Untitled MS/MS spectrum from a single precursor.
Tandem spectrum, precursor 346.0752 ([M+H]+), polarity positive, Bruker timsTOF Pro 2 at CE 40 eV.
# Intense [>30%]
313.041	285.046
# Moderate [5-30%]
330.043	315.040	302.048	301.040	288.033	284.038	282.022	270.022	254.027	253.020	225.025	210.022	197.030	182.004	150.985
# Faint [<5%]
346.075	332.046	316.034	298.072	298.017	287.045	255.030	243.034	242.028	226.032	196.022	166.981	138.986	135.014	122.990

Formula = C17H15NO5S
Smiles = COC(=O)c1coc(-c2csc(-c3cccc(OC)c3OC)n2)c1
